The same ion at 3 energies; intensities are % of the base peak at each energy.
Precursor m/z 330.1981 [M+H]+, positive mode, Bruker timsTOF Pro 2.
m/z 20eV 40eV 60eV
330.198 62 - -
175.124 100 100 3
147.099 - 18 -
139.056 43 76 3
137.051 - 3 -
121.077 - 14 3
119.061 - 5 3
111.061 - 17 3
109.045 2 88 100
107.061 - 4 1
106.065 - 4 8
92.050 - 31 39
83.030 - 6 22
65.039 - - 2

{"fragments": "139.056 C8H8FO+, 121.077 C7H9N2+, 111.061 C7H8F+, 109.045 C7H6F+, 92.050 C6H6N+, 83.030 C5H4F+", "formula": "C19H24FN3O", "smiles": "C(NC1CCN(Cc2ccncc2)CC1)c1cc(F)ccc1OC"}
